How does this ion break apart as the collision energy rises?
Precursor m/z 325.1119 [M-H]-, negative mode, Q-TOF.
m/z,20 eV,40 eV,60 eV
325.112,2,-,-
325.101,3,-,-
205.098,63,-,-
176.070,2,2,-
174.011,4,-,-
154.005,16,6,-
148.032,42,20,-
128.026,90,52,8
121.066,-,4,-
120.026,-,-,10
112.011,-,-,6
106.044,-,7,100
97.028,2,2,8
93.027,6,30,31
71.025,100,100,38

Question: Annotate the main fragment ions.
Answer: 205.098 C11H13N2O2-, 154.005 C5HFN3O2-, 148.032 C4H4F2N3O-, 128.026 C4H3FN3O-, 93.027 C2H3F2N2-, 71.025 C2H3N2O-
Question: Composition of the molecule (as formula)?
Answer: C14H16F2N4O3
Question: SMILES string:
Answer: COc1cccc(CCNC(=O)NCc2nc(C(F)F)no2)c1
